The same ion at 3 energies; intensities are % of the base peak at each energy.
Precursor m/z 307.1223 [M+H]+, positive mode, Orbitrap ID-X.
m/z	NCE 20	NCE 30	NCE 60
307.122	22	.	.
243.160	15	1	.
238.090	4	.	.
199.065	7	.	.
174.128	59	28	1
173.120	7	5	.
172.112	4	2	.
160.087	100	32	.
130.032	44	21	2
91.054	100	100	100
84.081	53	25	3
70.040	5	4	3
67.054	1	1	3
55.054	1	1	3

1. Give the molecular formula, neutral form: C14H18N4O2S
2. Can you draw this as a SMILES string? O=S(=O)(Cc1ccccc1)N1CCC(n2ccnn2)CC1
3. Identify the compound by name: 1-(benzylsulfonyl)-4-(1H-1,2,3-triazol-1-yl)piperidine
